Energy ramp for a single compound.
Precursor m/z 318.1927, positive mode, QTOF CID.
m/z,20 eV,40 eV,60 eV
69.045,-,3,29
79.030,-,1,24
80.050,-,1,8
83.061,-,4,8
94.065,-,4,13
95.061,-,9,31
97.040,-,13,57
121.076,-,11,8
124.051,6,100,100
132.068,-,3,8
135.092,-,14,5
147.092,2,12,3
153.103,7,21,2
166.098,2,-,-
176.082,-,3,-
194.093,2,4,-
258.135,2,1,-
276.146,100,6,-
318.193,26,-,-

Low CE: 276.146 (C13H18N5O2+) most intense. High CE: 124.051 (C5H6N3O+) most intense.
The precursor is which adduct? [M+H]+. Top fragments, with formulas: 276.146 C13H18N5O2+, 153.103 C8H13N2O+, 147.092 C9H11N2+, 135.092 C8H11N2+, 124.051 C5H6N3O+, 121.076 C7H9N2+, 97.040 C4H5N2O+, 95.061 C5H7N2+. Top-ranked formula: C16H23N5O2. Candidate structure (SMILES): CC(C)Oc1nccnc1N1CC(CO)C(c2cnn(C)c2)C1.
